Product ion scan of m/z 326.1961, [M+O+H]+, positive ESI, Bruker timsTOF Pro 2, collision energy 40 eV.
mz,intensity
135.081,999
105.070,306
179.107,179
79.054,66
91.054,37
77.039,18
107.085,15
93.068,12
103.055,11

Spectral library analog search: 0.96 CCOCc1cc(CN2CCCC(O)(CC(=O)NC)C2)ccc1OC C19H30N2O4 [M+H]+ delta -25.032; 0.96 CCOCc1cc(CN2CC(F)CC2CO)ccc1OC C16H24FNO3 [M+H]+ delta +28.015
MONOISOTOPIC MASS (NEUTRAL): 309.1940
State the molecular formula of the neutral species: C17H27NO4
MS2 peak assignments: 179.107 C11H15O2+; 135.081 C9H11O+; 105.070 C8H9+
Structure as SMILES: C1C(OC)CC(CO)N1Cc1ccc(OC)c(COCC)c1
